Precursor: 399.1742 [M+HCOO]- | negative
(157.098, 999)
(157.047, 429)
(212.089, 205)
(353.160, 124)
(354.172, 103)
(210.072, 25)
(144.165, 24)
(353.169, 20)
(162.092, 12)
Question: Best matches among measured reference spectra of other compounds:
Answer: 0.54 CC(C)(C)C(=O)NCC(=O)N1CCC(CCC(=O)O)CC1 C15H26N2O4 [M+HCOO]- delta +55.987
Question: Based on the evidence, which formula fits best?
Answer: C18H24F2N2O3
Question: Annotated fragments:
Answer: 212.089 C11H12F2NO-; 157.098 C7H13N2O2-; 157.047 C8H7F2O-
Question: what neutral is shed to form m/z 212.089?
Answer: C8H13NO4
Question: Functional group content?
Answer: urea; benzene ring
Question: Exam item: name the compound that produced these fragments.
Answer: 3-[6-(difluoromethoxy)-1,2,3,4-tetrahydronaphthalen-1-yl]-1-[(oxan-4-yl)methyl]urea
Question: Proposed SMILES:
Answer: O=C(NCC1CCOCC1)NC1CCCc2cc(OC(F)F)ccc21
Question: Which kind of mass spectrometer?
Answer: Bruker timsTOF Pro 2
Question: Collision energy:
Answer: 40 eV
Question: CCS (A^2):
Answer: 198.1
